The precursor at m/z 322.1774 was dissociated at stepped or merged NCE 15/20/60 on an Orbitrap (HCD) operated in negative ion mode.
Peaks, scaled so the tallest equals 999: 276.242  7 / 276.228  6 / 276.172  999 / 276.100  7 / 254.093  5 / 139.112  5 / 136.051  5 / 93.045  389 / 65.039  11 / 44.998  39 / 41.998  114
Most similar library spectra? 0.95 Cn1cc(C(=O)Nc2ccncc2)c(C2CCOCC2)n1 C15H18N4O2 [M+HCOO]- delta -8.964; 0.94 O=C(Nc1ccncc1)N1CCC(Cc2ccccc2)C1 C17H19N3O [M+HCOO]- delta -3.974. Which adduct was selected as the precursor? [M+HCOO]-. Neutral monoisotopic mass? 277.1790. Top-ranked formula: C15H23N3O2. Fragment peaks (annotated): 276.172 C15H22N3O2-; 93.045 C5H5N2-; 41.998 CNO-. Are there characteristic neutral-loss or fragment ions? 41.998 = cyanate. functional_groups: amide, alcohol, long alkyl chain. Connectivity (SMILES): Cc1nnccc1C(=O)NC1(CO)CCCCCCC1.
